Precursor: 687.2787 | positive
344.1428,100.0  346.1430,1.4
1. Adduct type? [2M+H]+
2. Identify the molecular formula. C18H21N3O2S
3. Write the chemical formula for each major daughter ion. 344.1428 C18H22N3O2S+
4. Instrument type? Bruker timsTOF Pro 2
5. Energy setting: 20 eV
6. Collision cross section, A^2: 274.3
